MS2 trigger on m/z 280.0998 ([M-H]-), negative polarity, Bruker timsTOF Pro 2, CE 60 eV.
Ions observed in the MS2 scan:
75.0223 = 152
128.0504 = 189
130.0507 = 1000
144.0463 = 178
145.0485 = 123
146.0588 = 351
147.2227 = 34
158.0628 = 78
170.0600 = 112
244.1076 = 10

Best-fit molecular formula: C14H16FNO4. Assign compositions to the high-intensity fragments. 130.0507 C5H8NO3-; 128.0504 C9H6N-; 75.0223 C6H3-. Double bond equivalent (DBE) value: 7. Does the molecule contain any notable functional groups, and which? carboxylic acid, amide, benzene ring, morpholine, aryl fluoride. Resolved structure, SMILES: O=C(O)C1CN(C(=O)CCc2ccccc2F)CCO1. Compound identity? 4-[3-(2-fluorophenyl)propanoyl]morpholine-2-carboxylic acid.
